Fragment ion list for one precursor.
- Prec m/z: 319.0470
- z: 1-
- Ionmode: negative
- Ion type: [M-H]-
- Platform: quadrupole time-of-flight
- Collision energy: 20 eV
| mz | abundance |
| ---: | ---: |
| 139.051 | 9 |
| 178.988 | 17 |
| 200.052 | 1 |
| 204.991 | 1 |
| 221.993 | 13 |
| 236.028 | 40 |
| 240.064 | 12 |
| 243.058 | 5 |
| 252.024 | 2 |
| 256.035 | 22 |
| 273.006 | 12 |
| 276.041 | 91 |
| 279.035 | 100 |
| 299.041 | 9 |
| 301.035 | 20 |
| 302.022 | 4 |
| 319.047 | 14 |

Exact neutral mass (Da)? 320.0539
Precursor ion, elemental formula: C13H11ClF3N2O2-
What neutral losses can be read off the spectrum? H2O (water) to 301.035, CHNO (isocyanic acid) to 276.041
Molecular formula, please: C13H12ClF3N2O2
double_bond_equivalents: 7
Detected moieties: amide; benzene ring; pyrrolidine; trifluoromethyl; aryl chloride
2D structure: NC(=O)C1CCCN1C(=O)c1ccc(Cl)c(C(F)(F)F)c1
